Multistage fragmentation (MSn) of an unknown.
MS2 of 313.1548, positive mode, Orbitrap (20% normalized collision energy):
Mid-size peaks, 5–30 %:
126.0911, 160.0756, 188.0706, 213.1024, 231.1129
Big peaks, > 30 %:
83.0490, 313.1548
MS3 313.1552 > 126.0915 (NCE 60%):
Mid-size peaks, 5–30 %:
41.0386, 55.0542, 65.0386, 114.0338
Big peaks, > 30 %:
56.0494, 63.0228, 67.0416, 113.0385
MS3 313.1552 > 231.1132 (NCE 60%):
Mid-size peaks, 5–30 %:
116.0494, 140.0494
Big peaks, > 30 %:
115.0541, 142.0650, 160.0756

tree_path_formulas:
C18H21N2O3+ -(C11H9NO2)-> C7H12NO+
C18H21N2O3+ -(C5H6O)-> C13H15N2O2+
Q: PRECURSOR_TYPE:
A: [M+H]+
Q: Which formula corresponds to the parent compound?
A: C18H20N2O3
Q: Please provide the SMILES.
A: C1OCCN(C(=O)c2cc(C)c3ccccc3n2)C12CCOC2
